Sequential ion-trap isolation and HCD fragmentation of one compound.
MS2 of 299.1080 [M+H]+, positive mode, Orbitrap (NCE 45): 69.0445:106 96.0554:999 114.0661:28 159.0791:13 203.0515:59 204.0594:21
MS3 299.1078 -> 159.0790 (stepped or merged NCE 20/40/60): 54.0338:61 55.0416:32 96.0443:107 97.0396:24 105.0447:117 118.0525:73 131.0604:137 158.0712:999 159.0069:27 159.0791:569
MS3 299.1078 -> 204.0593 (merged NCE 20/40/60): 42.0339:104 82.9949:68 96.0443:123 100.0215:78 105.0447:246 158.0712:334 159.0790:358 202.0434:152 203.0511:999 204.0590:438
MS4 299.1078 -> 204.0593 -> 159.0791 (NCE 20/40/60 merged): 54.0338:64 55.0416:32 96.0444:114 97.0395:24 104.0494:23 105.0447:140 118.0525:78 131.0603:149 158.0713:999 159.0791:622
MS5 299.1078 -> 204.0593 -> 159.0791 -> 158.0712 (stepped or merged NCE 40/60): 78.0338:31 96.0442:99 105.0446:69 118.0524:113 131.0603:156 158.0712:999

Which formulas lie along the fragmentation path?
C14H15N6S+ -(C4H5N3)-> C10H10N3S+ -(CHS)-> C9H9N3+ -(H)-> C9H8N3+
Formula:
C14H14N6S
What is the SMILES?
Cc1cc(SCc2cnn(C)n2)nc(-c2ccccn2)n1
